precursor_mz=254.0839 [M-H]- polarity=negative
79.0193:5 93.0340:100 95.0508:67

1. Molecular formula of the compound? C12H14FNO4
2. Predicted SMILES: Cc1cc(C)c(C(=O)N2CCC(F)(C(=O)O)C2)o1
3. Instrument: Bruker timsTOF Pro 2
4. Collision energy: 60 eV
